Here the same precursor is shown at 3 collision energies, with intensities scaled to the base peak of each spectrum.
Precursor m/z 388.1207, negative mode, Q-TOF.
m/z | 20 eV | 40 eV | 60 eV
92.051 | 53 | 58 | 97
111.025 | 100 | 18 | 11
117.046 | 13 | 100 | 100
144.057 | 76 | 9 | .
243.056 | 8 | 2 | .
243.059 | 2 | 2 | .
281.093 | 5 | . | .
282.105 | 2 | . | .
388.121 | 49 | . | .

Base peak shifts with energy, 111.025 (C6H4FO-) first, then 117.046 (C7H5N2-) at the top of the ramp.
Which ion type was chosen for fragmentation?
[M-H]-
Exercise: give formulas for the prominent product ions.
144.057 C8H6N3-, 117.046 C7H5N2-, 111.025 C6H4FO-
Molecular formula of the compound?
C21H16FN5O2
Elucidated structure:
O=C(NCc1cccnc1Oc1cccc(F)c1)c1cnn(-c2ccccc2)n1
